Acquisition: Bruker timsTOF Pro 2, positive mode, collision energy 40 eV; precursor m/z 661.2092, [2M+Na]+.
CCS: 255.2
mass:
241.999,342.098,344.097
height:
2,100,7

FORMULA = C16H18ClN3O2
